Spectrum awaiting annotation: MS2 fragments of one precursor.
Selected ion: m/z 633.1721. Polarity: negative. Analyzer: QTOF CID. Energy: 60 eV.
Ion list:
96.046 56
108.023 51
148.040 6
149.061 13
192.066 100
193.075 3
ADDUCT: [2M-H]-
NEUTRAL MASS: 317.0899
PRECURSOR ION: C32H29N2O12-
FRAGMENTS: 192.066 C10H10NO3-, 149.061 C9H9O2-, 148.040 C8H6NO2-, 108.023 C6H4O2-, 96.046 C5H6NO-
FORMULA: C16H15NO6
RDBE: 10
NAME: 5-{[(3-methyl-2,3-dihydro-1,4-benzodioxin-2-yl)formamido]methyl}furan-2-carboxylic acid
SMILES: CC1Oc2ccccc2OC1C(=O)NCc1ccc(C(=O)O)o1
